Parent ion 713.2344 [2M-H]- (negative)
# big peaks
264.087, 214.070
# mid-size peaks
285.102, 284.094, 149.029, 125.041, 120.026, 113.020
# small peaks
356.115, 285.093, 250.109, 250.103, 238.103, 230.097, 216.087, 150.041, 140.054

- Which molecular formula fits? C17H21F2NO3S
- Tentative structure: O=C(O)CCN(Cc1cccc(F)c1F)C(=O)CC1CCSCC1
- Which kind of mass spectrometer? Bruker timsTOF Pro 2
- Collision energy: 60 eV
- Collision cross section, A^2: 257.9
